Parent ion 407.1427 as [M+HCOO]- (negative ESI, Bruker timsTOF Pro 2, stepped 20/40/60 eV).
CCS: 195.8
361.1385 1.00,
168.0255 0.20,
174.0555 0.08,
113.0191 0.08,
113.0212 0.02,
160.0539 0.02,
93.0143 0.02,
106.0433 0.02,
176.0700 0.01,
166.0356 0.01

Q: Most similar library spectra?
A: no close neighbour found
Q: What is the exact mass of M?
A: 362.1442
Q: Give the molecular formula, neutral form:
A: C19H20F2N2O3
Q: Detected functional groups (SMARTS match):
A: methoxy, urea, benzene ring, aryl fluoride
Q: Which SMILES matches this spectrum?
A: COc1cc2c(cc1OC)CN(C(=O)NCc1cc(F)cc(F)c1)CC2
